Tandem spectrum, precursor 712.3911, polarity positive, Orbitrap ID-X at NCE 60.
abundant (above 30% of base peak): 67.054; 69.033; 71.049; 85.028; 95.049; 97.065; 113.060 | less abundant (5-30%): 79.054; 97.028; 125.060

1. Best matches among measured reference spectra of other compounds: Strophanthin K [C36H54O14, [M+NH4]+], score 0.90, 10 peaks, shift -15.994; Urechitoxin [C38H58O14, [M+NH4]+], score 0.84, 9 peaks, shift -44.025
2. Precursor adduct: [M+NH4]+
3. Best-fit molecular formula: C36H54O13
4. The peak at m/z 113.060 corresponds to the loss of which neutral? C30H49NO11
5. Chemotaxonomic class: Lipids and lipid-like molecules > Steroids and steroid derivatives > Steroid lactones
6. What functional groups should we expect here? lactone; aldehyde; alcohol; methoxy; glycoside; steroid-type tetracycle
7. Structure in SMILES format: COC1CC(OC2CCC3(C=O)C(CCC4C3CCC3(C)C(C5=CC(=O)OC5)CCC43O)C2)OC(C)C1OC1OC(CO)C(O)C(O)C1O
8. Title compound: Boivinide c
